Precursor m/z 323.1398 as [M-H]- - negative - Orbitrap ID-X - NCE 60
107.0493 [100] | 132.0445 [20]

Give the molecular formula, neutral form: C19H20N2O3. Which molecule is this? N'-(8-methyl-2,3-dihydro-4H-chromen-4-ylidene)-2-(4-methylphenoxy)acetohydrazide. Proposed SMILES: Cc1ccc(OCC(=O)NN=C2CCOc3c(C)cccc32)cc1.
